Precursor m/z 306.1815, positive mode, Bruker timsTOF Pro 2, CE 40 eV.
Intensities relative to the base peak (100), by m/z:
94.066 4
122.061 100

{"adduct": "[M+H]+", "formula": "C16H23N3O3", "name": "1-[6-(1,5-dimethyl-1H-pyrrole-2-carbonyl)-octahydro-2H-pyrido[4,3-b][1,4]oxazin-4-yl]ethan-1-one", "smiles": "CC(=O)N1CCOC2CCN(C(=O)c3ccc(C)n3C)CC21"}
